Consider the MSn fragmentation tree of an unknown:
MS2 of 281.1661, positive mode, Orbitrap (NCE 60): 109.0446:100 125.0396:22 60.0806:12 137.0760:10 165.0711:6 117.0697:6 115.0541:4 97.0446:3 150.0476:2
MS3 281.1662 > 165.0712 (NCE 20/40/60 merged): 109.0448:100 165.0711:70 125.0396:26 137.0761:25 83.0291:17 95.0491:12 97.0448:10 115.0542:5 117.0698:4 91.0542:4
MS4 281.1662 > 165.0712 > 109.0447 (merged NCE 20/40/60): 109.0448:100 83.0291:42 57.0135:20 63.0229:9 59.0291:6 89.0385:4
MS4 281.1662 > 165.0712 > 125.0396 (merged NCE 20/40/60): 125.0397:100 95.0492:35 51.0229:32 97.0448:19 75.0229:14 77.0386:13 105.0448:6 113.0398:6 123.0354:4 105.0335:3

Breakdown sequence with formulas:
C15H22FN2O2+ -(C5H12N2O)-> C10H10FO+ -(C3H4O)-> C7H6F+
C15H22FN2O2+ -(C5H12N2O)-> C10H10FO+ -(C3H4)-> C7H6FO+
Question: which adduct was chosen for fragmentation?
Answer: [M+H]+
Question: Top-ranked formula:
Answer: C15H21FN2O2
Question: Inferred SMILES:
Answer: c1c(F)ccc2c1C(NCC(=O)NC(C)C)CCCO2
